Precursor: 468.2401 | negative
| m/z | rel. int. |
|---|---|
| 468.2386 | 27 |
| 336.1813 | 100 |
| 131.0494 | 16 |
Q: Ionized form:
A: [M-H]-
Q: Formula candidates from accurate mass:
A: C28H31N5O2 (-0.8 ppm), C15H33ClF5N9 (+1.3 ppm), C24H40Cl2F3N (-3.4 ppm), C19H38F2N5O2PS (+4.7 ppm), C22H35F4NO5 (+4.8 ppm); 57 CHNOPSFCl formulas within 5 ppm
Q: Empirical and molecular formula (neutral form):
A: C28H31N5O2
Q: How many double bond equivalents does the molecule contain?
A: 16
Q: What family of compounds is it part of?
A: Pyrrolopyrimidines
Q: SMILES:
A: CC1(C)C(=O)N(C2CCc3c(O)cccc32)c2nc(Nc3cccc(CN4CCCC4)c3)ncc21
Q: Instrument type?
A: Orbitrap ID-X
Q: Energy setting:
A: NCE 20%
